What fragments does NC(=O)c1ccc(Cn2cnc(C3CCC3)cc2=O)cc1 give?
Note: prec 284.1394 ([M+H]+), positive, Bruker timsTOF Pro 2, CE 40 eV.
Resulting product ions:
strong (>30%): 106.0657
medium (5-30%): 134.0603
weak (<5%): 77.0393 79.0550
CCS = 176.1
